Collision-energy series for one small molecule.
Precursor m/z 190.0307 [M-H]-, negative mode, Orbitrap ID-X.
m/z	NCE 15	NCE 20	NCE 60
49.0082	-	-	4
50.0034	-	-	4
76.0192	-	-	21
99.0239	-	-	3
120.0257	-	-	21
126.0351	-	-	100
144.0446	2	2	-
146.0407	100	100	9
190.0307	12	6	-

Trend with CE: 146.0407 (C9H5FN-) dominant early, 126.0351 (C9H4N-) dominant late.
- Interpreted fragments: 146.0407 C9H5FN-, 126.0351 C9H4N-
- Neutral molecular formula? C10H6FNO2
- 2D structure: c1nccc2cc(F)cc(C(=O)O)c12
